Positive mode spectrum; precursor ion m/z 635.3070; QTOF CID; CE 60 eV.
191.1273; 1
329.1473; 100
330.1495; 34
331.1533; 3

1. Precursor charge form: [2M+Na]+
2. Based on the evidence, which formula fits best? C16H22N2O4
3. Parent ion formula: C32H44N4NaO8+
4. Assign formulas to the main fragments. 329.1473 C16H22N2NaO4+
5. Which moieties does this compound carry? amide, methoxy, benzene ring, morpholine
6. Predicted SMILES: COc1cccc(CNC(=O)CCC(=O)N2CCOCC2)c1
7. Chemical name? N-[(3-methoxyphenyl)methyl]-4-(morpholin-4-yl)-4-oxobutanamide
